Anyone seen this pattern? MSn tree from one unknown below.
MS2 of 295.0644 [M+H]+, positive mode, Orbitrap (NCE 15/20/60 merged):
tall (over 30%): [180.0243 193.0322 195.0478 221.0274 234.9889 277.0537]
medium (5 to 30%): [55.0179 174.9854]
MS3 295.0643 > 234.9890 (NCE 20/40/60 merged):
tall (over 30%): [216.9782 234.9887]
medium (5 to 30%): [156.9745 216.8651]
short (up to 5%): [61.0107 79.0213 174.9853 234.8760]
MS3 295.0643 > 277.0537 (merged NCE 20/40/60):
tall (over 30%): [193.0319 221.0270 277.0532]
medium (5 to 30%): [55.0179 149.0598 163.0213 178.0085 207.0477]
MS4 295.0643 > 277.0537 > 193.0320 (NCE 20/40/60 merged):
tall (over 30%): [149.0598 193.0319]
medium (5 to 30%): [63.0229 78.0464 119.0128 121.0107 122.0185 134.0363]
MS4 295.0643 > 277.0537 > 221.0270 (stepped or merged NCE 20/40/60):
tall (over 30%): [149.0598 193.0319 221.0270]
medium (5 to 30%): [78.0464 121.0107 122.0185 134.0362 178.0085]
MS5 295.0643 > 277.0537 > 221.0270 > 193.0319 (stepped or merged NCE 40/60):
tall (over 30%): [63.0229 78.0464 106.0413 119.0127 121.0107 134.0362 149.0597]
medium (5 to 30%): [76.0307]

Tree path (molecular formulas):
C14H15O5S+ -(H2O)-> C14H13O4S+ -(C4H4O2)-> C10H9O2S+
C14H15O5S+ -(H2O)-> C14H13O4S+ -(C3H4O)-> C11H9O3S+ -(CO)-> C10H9O2S+
1. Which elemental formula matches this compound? C14H14O5S
2. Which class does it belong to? 1-benzothiophenes
3. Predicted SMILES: c12cc(OC)c(OC)cc1cc(C(=O)CCC(=O)O)s2
4. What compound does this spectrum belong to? MSA-2
